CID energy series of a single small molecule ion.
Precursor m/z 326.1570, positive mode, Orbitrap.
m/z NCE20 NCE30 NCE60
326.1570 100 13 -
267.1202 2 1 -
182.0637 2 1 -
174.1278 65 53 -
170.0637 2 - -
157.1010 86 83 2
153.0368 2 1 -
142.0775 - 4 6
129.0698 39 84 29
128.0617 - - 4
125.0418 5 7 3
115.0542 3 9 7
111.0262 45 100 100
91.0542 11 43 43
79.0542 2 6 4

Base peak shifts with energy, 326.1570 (C20H24NOS+) first, then 111.0262 (C6H7S+) at the top of the ramp.
ADDUCT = [M+H]+
FORMULA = C20H23NOS
SMILES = Cc1ccsc1CCC(=O)N1CC2(CC(c3ccccc3)C2)C1
